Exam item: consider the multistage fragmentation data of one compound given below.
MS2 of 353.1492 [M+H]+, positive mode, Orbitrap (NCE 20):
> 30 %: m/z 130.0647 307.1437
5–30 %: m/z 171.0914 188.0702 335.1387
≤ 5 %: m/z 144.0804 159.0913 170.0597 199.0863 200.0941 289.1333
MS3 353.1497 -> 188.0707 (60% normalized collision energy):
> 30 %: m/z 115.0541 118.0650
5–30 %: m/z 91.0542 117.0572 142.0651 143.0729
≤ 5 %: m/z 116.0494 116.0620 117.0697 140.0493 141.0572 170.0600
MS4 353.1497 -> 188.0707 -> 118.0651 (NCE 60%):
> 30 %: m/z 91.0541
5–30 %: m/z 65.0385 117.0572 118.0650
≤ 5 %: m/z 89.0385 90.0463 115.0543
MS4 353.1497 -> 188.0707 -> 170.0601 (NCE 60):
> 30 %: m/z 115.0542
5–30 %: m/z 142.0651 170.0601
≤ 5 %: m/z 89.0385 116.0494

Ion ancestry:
C20H21N2O4+ -(C9H11NO2)-> C11H10NO2+ -(C3H2O2)-> C8H8N+
C20H21N2O4+ -(C9H11NO2)-> C11H10NO2+ -(H2O)-> C11H8NO+
Q: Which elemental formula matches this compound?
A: C20H20N2O4
Q: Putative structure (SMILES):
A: O=C(O)C(Cc1c[nH]c2ccccc12)NC(=O)COc1ccccc1C
Q: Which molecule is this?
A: 3-indol-3-yl-2-[2-(2-methylphenoxy)acetylamino]propanoic acid
